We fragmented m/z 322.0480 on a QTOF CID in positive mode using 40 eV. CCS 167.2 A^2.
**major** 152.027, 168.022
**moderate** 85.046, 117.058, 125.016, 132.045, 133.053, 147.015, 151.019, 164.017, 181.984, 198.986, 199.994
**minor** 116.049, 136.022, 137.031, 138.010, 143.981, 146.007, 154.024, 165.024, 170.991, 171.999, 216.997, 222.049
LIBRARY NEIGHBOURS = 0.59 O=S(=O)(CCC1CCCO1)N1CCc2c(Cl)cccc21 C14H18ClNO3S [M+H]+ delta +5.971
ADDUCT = [M+H]+
CANDIDATE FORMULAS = C13H14ClF2NO2S (+1.7 ppm), C15H8N5O2P (-2.6 ppm), C7H17Cl2N5O3S (-6.8 ppm), C10H12FN3O6S (-7.4 ppm), C9H18F2NO3PS2 (-8.3 ppm); 85 CHNOPSFCl formulas within 10 ppm
FORMULA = C13H14ClF2NO2S
FRAGMENTS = 147.015 C5H6FNOS+; 117.058 C8H7N+; 85.046 C5H6F+
RDBE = 6
SMILES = O=S(=O)(CC1CC(F)(F)C1)N1CCc2cc(Cl)ccc21
